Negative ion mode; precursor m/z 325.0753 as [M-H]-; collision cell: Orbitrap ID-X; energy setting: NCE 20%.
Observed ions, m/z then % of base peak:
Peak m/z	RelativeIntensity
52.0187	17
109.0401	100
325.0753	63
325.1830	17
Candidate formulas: C9H17F3O9 (+0.3 ppm), C17H15N2O3P (+1.7 ppm), C16H14N4O2S (-3.6 ppm), C14H13F3N4S (+3.9 ppm); 39 CHNOPSFCl formulas within 5 ppm
Deduce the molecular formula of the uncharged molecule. C16H14N4O2S
Annotated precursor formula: C16H13N4O2S-
Which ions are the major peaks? 109.0401 C5H5N2O-
Index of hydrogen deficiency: 12
Q: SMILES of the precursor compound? Cn1nc(C(=O)NCc2cccnc2-c2cccs2)ccc1=O
